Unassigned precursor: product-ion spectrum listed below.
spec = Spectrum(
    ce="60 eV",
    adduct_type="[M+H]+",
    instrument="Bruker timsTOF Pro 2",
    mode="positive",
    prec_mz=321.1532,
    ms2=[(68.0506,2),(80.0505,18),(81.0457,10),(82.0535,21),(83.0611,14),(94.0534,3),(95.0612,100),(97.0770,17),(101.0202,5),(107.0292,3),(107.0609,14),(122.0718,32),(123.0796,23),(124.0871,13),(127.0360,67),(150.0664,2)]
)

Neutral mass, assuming [M+H]+: 321.1532 - 1.0073 = 320.1459 Da.
Formula: C16H18F2N4O, +3.3 ppm, RDBE 9 (one of 34 candidates at 10 ppm).
Working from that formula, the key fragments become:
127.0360 C7H5F2+, loss of C9H14N4O
124.0871 C6H10N3+, loss of C10H9F2NO
122.0718 C6H8N3+, loss of C10H11F2NO
107.0609 C6H7N2+, loss of C10H12F2N2O
97.0770 C5H9N2+, loss of C11H10F2N2O
83.0611 C4H7N2+, loss of C12H12F2N2O
82.0535 C4H6N2+, loss of C12H13F2N2O
Substructures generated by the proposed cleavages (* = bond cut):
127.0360 *C(*)c1cc(F)ccc1F
124.0871 *NCc1ccnc(C)n1
122.0718 *NCc1ccnc(C)n1
107.0609 *Cc1ccnc(C)n1
Candidate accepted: CCC(NC(=O)NCc1ccnc(C)n1)c1cc(F)ccc1F, C16H18F2N4O.
